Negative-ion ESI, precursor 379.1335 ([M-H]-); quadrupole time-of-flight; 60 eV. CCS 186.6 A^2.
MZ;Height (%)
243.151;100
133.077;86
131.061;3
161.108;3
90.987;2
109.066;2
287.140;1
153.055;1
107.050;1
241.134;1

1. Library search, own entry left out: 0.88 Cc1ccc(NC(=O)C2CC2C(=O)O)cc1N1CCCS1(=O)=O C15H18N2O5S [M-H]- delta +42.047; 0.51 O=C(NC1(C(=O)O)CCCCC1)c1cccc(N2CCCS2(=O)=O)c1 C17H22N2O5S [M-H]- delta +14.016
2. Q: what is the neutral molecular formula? C18H24N2O5S
3. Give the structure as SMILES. Cc1ccc(NC(=O)C2CCCC(C(=O)O)C2)cc1N1CCCS1(=O)=O
